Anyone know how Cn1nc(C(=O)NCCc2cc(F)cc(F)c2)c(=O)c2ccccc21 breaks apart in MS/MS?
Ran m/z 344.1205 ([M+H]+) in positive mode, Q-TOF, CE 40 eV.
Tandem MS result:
104.0506 | 6; 121.0458 | 4; 141.0520 | 10; 159.0560 | 100; 186.0673 | 12; 187.0518 | 27; 306.1050 | 2
Ion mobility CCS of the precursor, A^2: 174.8
